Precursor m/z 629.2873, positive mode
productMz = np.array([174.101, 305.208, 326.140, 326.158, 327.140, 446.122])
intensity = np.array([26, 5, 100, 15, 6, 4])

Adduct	[2M+Na]+
Formula	C15H18FN5O
Groups	urea, pyridine, pyrrolidine, imidazole, aryl fluoride
Smiles	Cn1ccnc1C1CCN(C(=O)NCc2ccc(F)cn2)C1
Instrument	Bruker timsTOF Pro 2
Collision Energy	stepped 20/40/60 eV
Ccs	231.4
